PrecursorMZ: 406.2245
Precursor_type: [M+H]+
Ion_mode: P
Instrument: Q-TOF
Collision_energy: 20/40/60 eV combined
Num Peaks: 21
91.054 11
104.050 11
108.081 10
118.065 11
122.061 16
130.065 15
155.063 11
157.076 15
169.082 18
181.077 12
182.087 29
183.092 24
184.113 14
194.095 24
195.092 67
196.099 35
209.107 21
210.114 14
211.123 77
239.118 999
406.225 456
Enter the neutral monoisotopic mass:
405.2165
Which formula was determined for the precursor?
C23H28N5O2+
What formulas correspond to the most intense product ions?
239.118 C15H15N2O+, 211.123 C14H15N2+, 196.099 C13H12N2+, 195.092 C13H11N2+
How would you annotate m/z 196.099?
C13H12N2+
Precursor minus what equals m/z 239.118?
C8H13N3O
Chemical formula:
C23H27N5O2
Index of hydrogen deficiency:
13
Substructure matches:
amide, benzene ring, piperidine, pyrazole
SMILES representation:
Cc1noc(C2CCCN(C(=O)c3nn(-c4ccccc4)c4c3CCCCC4)C2)n1
